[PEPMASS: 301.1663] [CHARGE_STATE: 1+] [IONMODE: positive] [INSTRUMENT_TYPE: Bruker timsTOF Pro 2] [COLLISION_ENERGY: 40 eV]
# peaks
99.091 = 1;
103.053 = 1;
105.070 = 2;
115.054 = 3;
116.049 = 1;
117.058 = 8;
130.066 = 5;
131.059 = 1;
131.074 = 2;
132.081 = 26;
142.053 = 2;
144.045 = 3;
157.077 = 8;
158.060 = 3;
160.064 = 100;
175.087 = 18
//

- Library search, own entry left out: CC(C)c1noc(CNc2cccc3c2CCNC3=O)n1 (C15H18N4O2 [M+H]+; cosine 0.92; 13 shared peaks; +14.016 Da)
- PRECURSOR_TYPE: [M+H]+
- How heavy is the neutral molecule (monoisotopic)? 300.1586
- Possible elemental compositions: C8H22ClFN8O (+0.4 ppm), C16H20N4O2 (+1.3 ppm), C15H25ClN2O2 (-4.8 ppm), C9H25FN6S2 (+8.0 ppm), C10H25ClN4O4 (+8.6 ppm); 26 CHNOPSFCl formulas within 10 ppm
- Molecular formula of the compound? C16H20N4O2
- Assign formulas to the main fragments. 175.087 C10H11N2O+; 160.064 C9H8N2O+; 158.060 C10H8NO+; 157.077 C10H9N2+; 144.045 C9H6NO+; 132.081 C9H10N+; 130.066 C9H8N+; 117.058 C8H7N+
- Which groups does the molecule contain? lactam; aniline nitrogen; benzene ring
- What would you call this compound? 5-{[(3-butyl-1,2,4-oxadiazol-5-yl)methyl]amino}-1,2,3,4-tetrahydroisoquinolin-1-one
- Elucidated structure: n1oc(CNc2cccc3c2CCNC3=O)nc1CCCC
